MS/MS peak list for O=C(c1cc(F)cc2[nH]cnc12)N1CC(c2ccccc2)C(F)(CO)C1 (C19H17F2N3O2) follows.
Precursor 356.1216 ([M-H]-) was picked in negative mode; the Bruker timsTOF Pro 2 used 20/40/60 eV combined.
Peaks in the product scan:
strong (>30%): 135.0363 336.1147
medium (5-30%): 160.0301 178.0399 178.0452 306.1059 318.1043
